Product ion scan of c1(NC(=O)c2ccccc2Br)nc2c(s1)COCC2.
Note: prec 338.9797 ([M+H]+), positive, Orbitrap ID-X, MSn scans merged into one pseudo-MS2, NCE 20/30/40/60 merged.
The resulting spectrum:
Mz 50.0151; rel 6 / Mz 66.0463; rel 3 / Mz 75.0228; rel 21; label C6H3+ / Mz 76.0306; rel 48; label C6H4+ / Mz 94.0411; rel 20 / Mz 154.9489; rel 9; label C6H4Br+ / Mz 172.9596; rel 19 / Mz 182.9440; rel 100; label C7H4BrO+ / Mz 182.9549; rel 43 / Mz 290.9586; rel 3; label C12H8BrN2S+ / Mz 320.9688; rel 6; label C13H10BrN2OS+ / Mz 338.9791; rel 45; label C13H12BrN2O2S+
